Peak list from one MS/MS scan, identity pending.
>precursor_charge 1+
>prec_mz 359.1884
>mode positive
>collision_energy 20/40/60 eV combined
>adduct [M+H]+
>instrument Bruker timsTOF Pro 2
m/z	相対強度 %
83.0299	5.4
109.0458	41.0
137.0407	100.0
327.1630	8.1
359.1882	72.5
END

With [M+H]+ as the ion type, we get M = 359.1884 - 1.0073 = 358.1811.
Only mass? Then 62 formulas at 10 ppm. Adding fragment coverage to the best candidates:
C16H24F2N4O3 -1.5 ppm, 100%
C19H23FN4O2 +1.7 ppm, 100%
C19H31FOS2 +3.0 ppm, 100%
C18H27FO6 +5.5 ppm, 100%
Equal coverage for C19H23FN4O2 and C18H27FO6 in the MS/MS; the formula we report is C19H23FN4O2 (+1.7 ppm, RDBE 10).
Peak-by-peak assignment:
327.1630 C18H20FN4O+, loss of methanol (CH4O)
137.0407 C8H6FO+, loss of C11H18N4O
109.0458 C7H6F+, loss of C12H18N4O2; fluorobenzyl
Likely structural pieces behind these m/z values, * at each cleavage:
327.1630 *Cc1n[nH]c(C2CN(C(=O)c3ccc(F)c(C)c3)CC2C2CC2)n1
137.0407 *C(=O)c1ccc(F)c(C)c1
109.0458 *c1ccc(F)c(C)c1
It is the C19H23FN4O2 compound drawn as Cc1cc(C(=O)N2CC(c3nc(COC)n[nH]3)C(C3CC3)C2)ccc1F.
